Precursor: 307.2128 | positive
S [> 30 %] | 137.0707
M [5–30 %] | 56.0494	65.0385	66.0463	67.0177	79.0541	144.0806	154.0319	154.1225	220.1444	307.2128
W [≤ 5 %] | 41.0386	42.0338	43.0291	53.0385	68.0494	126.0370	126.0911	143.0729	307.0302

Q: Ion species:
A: [M+H]+
Q: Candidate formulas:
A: C16H26N4O2 (-0.2 ppm), C16H34OS2 (+1.4 ppm), C11H27ClN8 (+2.6 ppm), C13H27FN4O3 (-3.9 ppm), C15H30O6 (+4.2 ppm); 7 CHNOPSFCl formulas within 5 ppm
Q: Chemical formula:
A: C16H26N4O2
Q: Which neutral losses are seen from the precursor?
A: C4H9NO (morpholine) to 220.1444
Q: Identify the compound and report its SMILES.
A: Cc1nn(C)c(C)c1C(=O)NCC1(N2CCOCC2)CCC1
Q: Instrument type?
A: Orbitrap ID-X, MSn scans merged into one pseudo-MS2
Q: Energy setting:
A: merged NCE 20/40/45/60
